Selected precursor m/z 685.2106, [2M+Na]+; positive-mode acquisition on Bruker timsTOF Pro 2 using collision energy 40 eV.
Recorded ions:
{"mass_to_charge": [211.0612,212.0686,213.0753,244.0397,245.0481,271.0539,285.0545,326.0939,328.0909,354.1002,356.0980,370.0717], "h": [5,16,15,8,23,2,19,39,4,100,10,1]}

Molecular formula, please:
C15H17N5O2S
What's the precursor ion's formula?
C30H34N10NaO4S2+
Report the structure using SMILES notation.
C=CCn1nnnc1SC1CCN(c2ccccc2OC)C1=O
